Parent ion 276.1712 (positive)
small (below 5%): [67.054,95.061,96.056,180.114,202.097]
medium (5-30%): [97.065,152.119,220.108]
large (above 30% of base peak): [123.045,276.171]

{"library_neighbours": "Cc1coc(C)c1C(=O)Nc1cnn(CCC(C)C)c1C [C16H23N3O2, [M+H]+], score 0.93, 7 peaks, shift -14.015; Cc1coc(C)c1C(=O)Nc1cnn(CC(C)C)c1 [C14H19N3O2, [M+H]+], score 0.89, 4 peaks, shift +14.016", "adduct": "[M+H]+", "formula": "C15H21N3O2", "rdbe": "7", "smiles": "c1(NC(=O)c2c(C)coc2C)cnn(CCCC)c1C", "instrument": "Bruker timsTOF Pro 2", "collision_energy": "stepped 20/40/60 eV", "ccs": "171.0"}
